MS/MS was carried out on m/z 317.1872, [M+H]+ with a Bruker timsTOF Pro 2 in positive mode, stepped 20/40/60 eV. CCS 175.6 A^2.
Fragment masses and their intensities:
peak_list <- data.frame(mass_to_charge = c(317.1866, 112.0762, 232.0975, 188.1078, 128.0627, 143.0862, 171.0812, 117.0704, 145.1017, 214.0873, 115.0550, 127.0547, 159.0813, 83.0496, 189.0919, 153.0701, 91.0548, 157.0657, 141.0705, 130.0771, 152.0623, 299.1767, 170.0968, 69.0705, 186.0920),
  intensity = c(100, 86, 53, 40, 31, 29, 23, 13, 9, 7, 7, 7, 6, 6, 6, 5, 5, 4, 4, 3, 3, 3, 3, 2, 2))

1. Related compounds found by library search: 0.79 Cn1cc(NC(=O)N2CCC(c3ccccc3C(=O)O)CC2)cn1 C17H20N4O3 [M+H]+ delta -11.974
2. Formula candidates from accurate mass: C17H29ClO3 (-1.9 ppm), C10H26ClFN6O2 (+3.0 ppm), C18H24N2O3 (+3.9 ppm); 26 CHNOPSFCl formulas within 10 ppm
3. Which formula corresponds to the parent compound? C18H24N2O3
4. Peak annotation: 232.0975 C13H14NO3+; 188.1078 C12H14NO+; 143.0862 C11H11+; 128.0627 C10H8+; 112.0762 C6H10NO+
5. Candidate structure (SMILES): CC1CCN(C(=O)N2CCC(c3ccccc3C(=O)O)CC2)C1
6. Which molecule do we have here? 2-[1-(3-methylpyrrolidine-1-carbonyl)piperidin-4-yl]benzoic acid
